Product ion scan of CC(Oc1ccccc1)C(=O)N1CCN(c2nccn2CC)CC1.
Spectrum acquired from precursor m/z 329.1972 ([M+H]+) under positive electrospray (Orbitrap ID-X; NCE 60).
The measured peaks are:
strong (>30%): 124.087 [C6H10N3+]
medium (5-30%): 68.037 [C3H4N2+] 83.048 [C3H5N3+] 93.070 [C7H9+] 95.049 [C6H7O+] 96.055 [C4H6N3+] 96.068 [C5H8N2+] 112.087 [C5H10N3+] 121.065 [C8H9O+] 122.071 [C6H8N3+] 138.102 [C7H12N3+] 181.145 [C9H17N4+]
weak (<5%): 69.045 [C3H5N2+] 70.065 [C4H8N+] 110.071 [C5H8N3+] 136.087 [C7H10N3+]
